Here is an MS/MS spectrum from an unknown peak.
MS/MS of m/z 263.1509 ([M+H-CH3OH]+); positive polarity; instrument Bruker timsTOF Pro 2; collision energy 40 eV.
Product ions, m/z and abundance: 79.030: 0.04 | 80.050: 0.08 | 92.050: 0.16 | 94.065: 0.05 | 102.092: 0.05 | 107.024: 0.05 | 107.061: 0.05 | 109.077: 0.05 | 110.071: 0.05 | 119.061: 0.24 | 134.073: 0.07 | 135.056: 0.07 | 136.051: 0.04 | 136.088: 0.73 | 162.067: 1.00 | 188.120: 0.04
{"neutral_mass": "294.1692", "precursor_ion": "C13H19N4O2+", "fragments": "162.067 C8H8N3O+; 136.088 C7H10N3+; 134.073 C7H8N3+; 119.061 C7H7N2+; 107.061 C6H7N2+; 102.092 C5H12NO+; 92.050 C6H6N+; 80.050 C5H6N+", "formula": "C14H22N4O3", "rdbe": "6", "groups": "methoxy; urea", "smiles": "CCC(NC(=O)Nc1ccc(C2CC2)nn1)C(OC)OC", "name": "1-(6-cyclopropylpyridazin-3-yl)-3-(1,1-dimethoxybutan-2-yl)urea"}
